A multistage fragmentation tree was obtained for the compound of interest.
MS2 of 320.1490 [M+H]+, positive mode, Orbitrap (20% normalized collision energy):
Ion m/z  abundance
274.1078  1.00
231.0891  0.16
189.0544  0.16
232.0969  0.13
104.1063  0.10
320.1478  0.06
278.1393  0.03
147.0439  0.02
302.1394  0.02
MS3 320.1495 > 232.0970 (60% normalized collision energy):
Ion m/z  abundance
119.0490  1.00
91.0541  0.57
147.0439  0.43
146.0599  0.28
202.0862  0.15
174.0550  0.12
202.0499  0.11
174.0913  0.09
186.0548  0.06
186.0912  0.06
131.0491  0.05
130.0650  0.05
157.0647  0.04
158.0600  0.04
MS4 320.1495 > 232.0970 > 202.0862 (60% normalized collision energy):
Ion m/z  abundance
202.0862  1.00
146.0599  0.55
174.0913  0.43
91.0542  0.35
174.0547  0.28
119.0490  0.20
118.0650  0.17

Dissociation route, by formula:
C17H22NO5+ -(C4H8O2)-> C13H14NO3+ -(CH2O)-> C12H12NO2+
Formula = C17H21NO5
Smiles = CCOCCCN1C(=O)C(O)=C(C(C)=O)C1c1ccc(O)cc1
